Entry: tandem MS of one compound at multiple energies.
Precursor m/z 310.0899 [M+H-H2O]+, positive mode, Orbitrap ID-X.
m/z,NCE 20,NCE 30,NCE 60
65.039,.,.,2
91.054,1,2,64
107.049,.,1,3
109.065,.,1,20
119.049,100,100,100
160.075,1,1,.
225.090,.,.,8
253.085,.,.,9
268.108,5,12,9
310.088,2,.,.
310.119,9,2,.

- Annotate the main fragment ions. 119.049 C8H7O+; 91.054 C7H7+
- Top-ranked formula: C18H17NO3S
- SMILES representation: Cc1ccccc1C(=O)NCC(O)c1ccc(-c2ccsc2)o1
